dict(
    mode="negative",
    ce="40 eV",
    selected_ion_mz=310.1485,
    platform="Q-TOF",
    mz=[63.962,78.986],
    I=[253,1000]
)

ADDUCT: [M-H]-
FORMULA: C16H25NO3S
PRECURSOR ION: C16H24NO3S-
SMILES: Cc1cc(C)cc(C(C)NC(=O)CS(=O)(=O)CC(C)C)c1
NAME: N-[1-(3,5-dimethylphenyl)ethyl]-2-(2-methylpropanesulfonyl)acetamide
